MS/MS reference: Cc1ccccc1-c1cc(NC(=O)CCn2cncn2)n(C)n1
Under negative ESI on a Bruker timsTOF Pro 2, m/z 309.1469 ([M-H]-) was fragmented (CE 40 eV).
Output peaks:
68.025 999 C2H2N3-
153.103 46
171.079 25
186.105 50 C11H12N3-
240.115 51 C14H14N3O-
